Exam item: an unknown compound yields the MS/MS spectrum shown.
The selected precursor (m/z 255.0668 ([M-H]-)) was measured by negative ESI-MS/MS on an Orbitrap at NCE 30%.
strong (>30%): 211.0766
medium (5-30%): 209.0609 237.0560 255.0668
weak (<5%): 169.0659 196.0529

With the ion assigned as [M-H]-, the free molecule has mass 255.0668 + 1.0073 = 256.0741.
Tolerance 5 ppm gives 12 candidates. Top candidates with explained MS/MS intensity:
C7H14ClFN4O3 +0.9 ppm, 99%
C6H14FN4O4P +1.6 ppm, 100%
C15H12O4 +2.0 ppm, 100%
Fragment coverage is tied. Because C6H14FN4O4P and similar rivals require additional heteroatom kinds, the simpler C15H12O4 is chosen (+2.0 ppm; RDBE 10).
Key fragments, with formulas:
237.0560 C15H9O3-, loss of water (H2O)
211.0766 C14H11O2-, loss of carbon dioxide (CO2)
209.0609 C14H9O2-, loss of formic acid (or H2O + CO) (CH2O2)
196.0529 C13H8O2-, loss of C2H3O2
Fragment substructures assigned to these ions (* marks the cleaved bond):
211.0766 *c1c(O)cccc1CC(*)c1ccc(O)cc1
209.0609 *c1c(O)cccc1CC(*)c1ccc(O)cc1
It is Hydrangenol, C15H12O4; SMILES string c1cc(C2Cc3cccc(O)c3C(=O)O2)ccc1O.
Natural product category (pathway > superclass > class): Shikimates and Phenylpropanoids > Coumarins
